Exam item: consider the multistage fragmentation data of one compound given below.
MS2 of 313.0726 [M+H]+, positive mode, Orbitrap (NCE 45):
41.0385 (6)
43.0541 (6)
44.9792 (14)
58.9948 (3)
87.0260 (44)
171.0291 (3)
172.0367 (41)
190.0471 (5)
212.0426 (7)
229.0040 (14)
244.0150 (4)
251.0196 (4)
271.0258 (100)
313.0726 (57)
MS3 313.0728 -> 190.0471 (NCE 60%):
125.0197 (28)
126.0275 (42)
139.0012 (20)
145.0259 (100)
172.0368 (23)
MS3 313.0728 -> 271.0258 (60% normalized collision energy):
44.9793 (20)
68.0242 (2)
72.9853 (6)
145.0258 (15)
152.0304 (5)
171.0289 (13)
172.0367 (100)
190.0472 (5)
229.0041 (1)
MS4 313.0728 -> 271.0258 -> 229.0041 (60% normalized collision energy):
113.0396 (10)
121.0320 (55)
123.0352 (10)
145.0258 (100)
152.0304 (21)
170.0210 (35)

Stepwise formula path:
C13H12F3N4S+ -(C3H6)-> C10H6F3N4S+ -(CH2N2)-> C9H4F3N2S+
Candidate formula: C13H11F3N4S
Can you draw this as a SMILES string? CCCc1nn2c(-c3cccc(C(F)(F)F)c3)nnc2s1
